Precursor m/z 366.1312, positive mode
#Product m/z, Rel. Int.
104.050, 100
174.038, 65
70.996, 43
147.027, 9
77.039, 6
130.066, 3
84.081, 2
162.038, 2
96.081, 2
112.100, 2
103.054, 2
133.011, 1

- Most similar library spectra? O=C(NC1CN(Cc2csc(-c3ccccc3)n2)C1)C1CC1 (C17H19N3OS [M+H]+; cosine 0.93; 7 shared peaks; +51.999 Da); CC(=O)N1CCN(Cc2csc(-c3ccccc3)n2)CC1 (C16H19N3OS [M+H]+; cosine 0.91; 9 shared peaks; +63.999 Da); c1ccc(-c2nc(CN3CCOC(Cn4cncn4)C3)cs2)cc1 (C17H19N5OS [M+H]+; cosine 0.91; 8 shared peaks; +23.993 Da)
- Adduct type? [M+H]+
- Exact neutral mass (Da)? 365.1232
- So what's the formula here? C17H23N3O2S2
- Which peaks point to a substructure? 84.081 = tetrahydropyridinium (piperidine type), 77.039 = phenyl
- Predicted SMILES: CS(=O)(=O)NCC1CCCN(Cc2csc(-c3ccccc3)n2)C1
- Which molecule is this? N-({1-[(2-phenyl-1,3-thiazol-4-yl)methyl]piperidin-3-yl}methyl)methanesulfonamide
- Which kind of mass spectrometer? Bruker timsTOF Pro 2
- CE: 60 eV
- Collision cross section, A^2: 180.3
